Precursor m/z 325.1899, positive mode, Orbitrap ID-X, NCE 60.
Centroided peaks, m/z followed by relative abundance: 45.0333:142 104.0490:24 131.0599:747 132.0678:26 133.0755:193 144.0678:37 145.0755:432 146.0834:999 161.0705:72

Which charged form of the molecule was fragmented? [M+H]+. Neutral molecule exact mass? 324.1838. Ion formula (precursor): C20H25N2O2+. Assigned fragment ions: 146.0834 C9H10N2+, 145.0755 C9H9N2+, 133.0755 C8H9N2+, 131.0599 C8H7N2+, 45.0333 C2H5O+. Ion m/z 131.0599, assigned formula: C8H7N2+. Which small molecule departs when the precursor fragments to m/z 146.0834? C11H15O2. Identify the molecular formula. C20H24N2O2. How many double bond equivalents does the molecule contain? 10. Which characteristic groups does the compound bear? methoxy, benzene ring, imidazole. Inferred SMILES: COCn1c(COc2cc(C)ccc2C(C)C)nc2ccccc21.
